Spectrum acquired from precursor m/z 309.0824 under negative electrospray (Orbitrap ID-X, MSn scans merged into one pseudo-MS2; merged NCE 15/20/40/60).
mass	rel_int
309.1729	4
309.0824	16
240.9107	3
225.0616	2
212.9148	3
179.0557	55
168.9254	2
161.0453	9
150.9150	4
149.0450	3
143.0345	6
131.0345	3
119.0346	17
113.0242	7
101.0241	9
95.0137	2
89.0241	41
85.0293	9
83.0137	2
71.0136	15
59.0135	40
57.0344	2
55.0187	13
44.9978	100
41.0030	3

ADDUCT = [M+HCOO]-
FORMULA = C10H16O8
CLASS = Organooxygen compounds / Carbohydrates and carbohydrate conjugates
SMILES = O=C1CC(OC2OC(CO)C(O)C(O)C2O)CO1
NAME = Kinsenoside
